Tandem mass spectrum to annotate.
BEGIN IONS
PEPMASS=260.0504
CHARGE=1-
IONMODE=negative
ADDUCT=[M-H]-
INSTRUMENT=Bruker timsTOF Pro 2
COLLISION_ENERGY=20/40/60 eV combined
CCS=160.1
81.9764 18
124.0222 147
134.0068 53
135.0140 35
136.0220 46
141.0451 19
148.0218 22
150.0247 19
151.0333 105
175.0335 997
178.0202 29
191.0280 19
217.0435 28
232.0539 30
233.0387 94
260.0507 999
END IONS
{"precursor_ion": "C12H10N3O2S-", "formula": "C12H11N3O2S", "rdbe": "9", "groups": "amide; nitrile; thiophene", "smiles": "Cc1cc(C(=O)Nc2sc(C)c(C)c2C#N)on1"}
